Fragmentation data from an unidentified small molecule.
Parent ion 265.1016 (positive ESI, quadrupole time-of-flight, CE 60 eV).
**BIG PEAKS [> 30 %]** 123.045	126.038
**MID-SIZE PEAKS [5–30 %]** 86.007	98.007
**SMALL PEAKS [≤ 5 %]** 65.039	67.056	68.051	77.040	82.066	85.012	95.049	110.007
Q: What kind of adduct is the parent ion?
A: [M+H]+
Q: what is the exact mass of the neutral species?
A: 264.0932
Q: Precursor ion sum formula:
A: C13H17N2O2S+
Q: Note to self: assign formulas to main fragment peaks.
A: 126.038 C6H8NS+; 123.045 C7H7O2+; 110.007 C5H4NS+; 86.007 C3H4NS+; 67.056 C5H7+
Q: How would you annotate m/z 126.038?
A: C6H8NS+
Q: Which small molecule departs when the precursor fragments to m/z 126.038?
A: C7H9NO2
Q: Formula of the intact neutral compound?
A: C13H16N2O2S
Q: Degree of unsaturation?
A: 7
Q: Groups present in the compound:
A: amide, furan, thiazole
Q: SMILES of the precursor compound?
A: Cc1coc(C)c1C(=O)NC(C)(C)c1nccs1
